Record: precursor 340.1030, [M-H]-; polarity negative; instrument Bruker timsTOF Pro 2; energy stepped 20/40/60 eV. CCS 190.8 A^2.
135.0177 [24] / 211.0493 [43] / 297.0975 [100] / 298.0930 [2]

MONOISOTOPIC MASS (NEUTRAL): 341.1100
Formulas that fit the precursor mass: C14H14F3N5O2 (+0.9 ppm), C14H22F3NOS2 (+2.3 ppm), C7H19F4N7S2 (+6.8 ppm), C10H20ClF4N3O3 (-7.8 ppm); 66 CHNOPSFCl formulas within 10 ppm
What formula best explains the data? C14H14F3N5O2
Identify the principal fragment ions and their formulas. 297.0975 C13H12F3N4O-; 211.0493 C10H6F3N2-; 135.0177 C4H2F3N2-
Best-matching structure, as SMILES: NC(=O)NCC(=O)NCc1ccc(-n2ccc(C(F)(F)F)n2)cc1
Common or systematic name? 2-(carbamoylamino)-N-({4-[3-(trifluoromethyl)-1H-pyrazol-1-yl]phenyl}methyl)acetamide
